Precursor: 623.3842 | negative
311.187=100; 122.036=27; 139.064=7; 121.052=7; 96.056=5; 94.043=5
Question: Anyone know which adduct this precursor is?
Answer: [2M-H]-
Question: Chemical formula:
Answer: C18H24N4O
Question: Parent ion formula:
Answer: C36H47N8O2-
Question: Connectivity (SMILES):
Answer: CC(C)c1ccc2c(c1)C(NC(=O)CCc1nnc[nH]1)CCC2
Question: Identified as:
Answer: N-[(1R)-7-(propan-2-yl)-1,2,3,4-tetrahydronaphthalen-1-yl]-3-(4H-1,2,4-triazol-3-yl)propanamide
Question: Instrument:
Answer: Bruker timsTOF Pro 2
Question: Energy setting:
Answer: 60 eV
Question: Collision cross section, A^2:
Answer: 251.0
